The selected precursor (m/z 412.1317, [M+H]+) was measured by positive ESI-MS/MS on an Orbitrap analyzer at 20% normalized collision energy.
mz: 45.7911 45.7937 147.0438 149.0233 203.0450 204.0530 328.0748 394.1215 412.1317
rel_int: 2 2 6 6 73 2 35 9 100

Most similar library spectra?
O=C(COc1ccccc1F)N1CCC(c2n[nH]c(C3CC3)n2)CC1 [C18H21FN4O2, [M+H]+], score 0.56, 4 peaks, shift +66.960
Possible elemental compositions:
C13H25N5O6S2 (-0.5 ppm), C14H23F6N3S2 (+1.6 ppm), C21H21N3O4S (-2.1 ppm), C18H22FN3O5S (-4.9 ppm), C12H21F4N3O8 (-5.0 ppm); 93 CHNOPSFCl formulas within 5 ppm
Elemental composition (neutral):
C21H21N3O4S
Name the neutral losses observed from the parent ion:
H2O (water) to 394.1215
Proposed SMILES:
CCCCC(=O)Nc1ccc(SCc2nnc(-c3ccc4c(c3)OCO4)o2)cc1
Which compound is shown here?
N-[4-({[5-(2H-1,3-BENZODIOXOL-5-YL)-1,3,4-OXADIAZOL-2-YL]METHYL}SULFANYL)PHENYL]PENTANAMIDE
